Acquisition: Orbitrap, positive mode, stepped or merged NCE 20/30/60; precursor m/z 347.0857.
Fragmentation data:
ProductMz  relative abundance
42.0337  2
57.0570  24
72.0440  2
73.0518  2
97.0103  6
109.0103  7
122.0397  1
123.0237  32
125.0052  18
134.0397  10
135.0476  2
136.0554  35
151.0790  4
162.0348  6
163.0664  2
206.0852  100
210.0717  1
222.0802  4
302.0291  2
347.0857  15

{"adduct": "[M+H]+", "candidate_formulas": "C16H17ClF2O4 (+0.2 ppm), C17H15FN2O3S (-0.9 ppm), C11H15ClN6O5 (-2.4 ppm), C25H11FO (-2.8 ppm), C10H15FN8OS2 (-2.9 ppm); 59 CHNOPSFCl formulas within 5 ppm", "formula": "C17H15FN2O3S", "fragments": "162.0348 C9H5FNO+; 136.0554 C8H7FN+; 134.0397 C8H5FN+; 125.0052 C6H5OS+; 97.0103 C5H5S+", "rdbe": "11", "smiles": "CN(C)c1oc(-c2ccccc2F)nc1S(=O)(=O)c1ccccc1"}
